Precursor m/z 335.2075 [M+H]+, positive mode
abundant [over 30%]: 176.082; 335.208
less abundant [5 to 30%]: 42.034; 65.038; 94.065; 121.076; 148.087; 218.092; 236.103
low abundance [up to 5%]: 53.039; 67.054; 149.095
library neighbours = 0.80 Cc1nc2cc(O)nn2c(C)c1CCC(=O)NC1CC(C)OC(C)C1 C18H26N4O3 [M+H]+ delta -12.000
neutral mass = 334.2005
formula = C17H26N4O3
smiles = CCC(C)C(CO)NC(=O)CCc1c(C)nc2cc(=O)[nH]n2c1C
instrument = Orbitrap ID-X, MSn scans merged into one pseudo-MS2
collision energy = merged NCE 20/40/45/60
